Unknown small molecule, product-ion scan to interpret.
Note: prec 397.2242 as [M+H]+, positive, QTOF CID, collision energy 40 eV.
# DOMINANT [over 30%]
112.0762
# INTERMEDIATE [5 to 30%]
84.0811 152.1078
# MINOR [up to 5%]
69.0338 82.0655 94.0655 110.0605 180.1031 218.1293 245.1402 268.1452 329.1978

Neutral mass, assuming [M+H]+: 397.2242 - 1.0073 = 396.2169 Da.
Formula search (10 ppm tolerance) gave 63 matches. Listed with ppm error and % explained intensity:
C15H28N10OS +0.2 ppm, 100%
C22H28N4O3 +2.0 ppm, 100%
C20H33N2O4P -2.2 ppm, 100%
Equal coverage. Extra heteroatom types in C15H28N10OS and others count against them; C22H28N4O3 stands (+2.0 ppm, RDBE 11).
Interpreting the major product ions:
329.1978 C18H25N4O2+, loss of C4H4O
268.1452 C16H18N3O+, loss of C6H11NO2
218.1293 C12H16N3O+, loss of C10H13NO2
152.1078 C9H14NO+, loss of C13H15N3O2
112.0762 C6H10NO+, loss of C16H19N3O2
110.0605 C6H8NO+, loss of C16H21N3O2
84.0811 C5H10N+, loss of C17H19N3O3; tetrahydropyridinium (piperidine type)
Cleavage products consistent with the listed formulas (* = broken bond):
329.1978 *N1CCC(C(=O)Nc2ccc(-c3noc(C(C)(C)C)n3)cc2)CC1
218.1293 *Nc1ccc(-c2noc(C(C)(C)C)n2)cc1
152.1078 *C1CCN(C(=O)C2CC2)CC1
84.0811 *C1CCN(*)CC1
It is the C22H28N4O3 compound drawn as CC(C)(C)c1nc(-c2ccc(NC(=O)C3CCN(C(=O)C4CC4)CC3)cc2)no1.
